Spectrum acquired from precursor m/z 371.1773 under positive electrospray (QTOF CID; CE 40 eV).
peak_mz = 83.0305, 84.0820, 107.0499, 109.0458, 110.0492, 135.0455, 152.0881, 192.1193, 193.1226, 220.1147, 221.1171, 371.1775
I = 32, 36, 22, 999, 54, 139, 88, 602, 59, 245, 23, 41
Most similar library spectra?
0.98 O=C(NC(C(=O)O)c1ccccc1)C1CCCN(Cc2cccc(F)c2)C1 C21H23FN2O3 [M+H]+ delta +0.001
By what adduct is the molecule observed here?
[M+H]+
Empirical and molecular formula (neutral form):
C21H23FN2O3
Which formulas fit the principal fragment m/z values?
220.1147 C13H15FNO+; 192.1193 C12H15FN+; 152.0881 C9H11FN+; 109.0458 C7H6F+; 84.0820 C5H10N+
Are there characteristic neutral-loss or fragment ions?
109.0458 = fluorobenzyl, 84.0820 = tetrahydropyridinium (piperidine type)
Compound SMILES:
C(NC(=O)C1CCCN(Cc2cccc(F)c2)C1)c1ccc(C(=O)O)cc1
